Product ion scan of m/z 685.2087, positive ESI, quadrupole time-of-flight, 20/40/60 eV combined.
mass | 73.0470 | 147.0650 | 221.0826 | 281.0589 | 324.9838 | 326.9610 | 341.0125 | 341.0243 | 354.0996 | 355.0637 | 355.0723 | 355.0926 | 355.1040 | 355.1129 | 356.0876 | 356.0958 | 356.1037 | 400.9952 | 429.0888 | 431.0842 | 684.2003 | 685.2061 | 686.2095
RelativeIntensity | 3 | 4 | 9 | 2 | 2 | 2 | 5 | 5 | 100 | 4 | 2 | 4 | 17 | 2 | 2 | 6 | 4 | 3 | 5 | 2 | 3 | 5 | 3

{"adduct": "[2M+Na]+", "neutral_mass": "331.1103", "formula": "C15H17N5O2S", "smiles": "Cc1nc2n(n1)CCCC2NS(=O)(=O)Cc1cccc(C#N)c1"}
